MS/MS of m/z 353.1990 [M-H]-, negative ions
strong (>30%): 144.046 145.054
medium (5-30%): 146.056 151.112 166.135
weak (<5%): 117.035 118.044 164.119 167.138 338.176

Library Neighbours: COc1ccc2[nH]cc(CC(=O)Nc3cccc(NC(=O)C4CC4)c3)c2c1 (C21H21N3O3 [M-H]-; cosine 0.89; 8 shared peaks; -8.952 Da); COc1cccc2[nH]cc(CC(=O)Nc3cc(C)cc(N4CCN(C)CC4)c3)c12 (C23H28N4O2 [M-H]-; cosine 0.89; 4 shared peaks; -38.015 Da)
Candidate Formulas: C13H26N10S (0.0 ppm), C20H26N4O2 (+2.0 ppm), C19H31ClN2O2 (-3.2 ppm), C12H30N6O4S (+3.8 ppm), C12H31ClN8S (-5.1 ppm); 39 CHNOPSFCl formulas within 10 ppm
Formula: C20H26N4O2
Fragments: 166.135 C9H16N3-, 144.046 C9H6NO-
Smiles: COc1ccc2[nH]cc(CC(=O)Nc3cc(CCC(C)C)nn3C)c2c1
Instrument: Bruker timsTOF Pro 2
Collision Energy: 40 eV
Ccs: 195.4
